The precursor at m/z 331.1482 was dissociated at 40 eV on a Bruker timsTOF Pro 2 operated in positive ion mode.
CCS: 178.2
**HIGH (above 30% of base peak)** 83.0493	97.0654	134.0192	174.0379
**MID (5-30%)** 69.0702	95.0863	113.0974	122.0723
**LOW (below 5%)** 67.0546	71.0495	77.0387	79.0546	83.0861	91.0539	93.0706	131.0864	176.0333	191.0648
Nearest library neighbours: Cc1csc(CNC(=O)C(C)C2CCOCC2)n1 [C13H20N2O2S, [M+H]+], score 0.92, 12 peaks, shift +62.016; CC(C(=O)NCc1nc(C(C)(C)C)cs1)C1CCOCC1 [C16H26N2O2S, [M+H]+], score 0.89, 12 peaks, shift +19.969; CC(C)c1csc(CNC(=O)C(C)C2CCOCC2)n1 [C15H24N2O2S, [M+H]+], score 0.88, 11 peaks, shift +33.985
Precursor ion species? [M+H]+
Molecular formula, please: C18H22N2O2S
Precursor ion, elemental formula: C18H23N2O2S+
Which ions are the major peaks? 174.0379 C10H8NS+; 97.0654 C6H9O+; 83.0493 C5H7O+
Write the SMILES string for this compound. CC(C(=O)NCc1nc(-c2ccccc2)cs1)C1CCOCC1
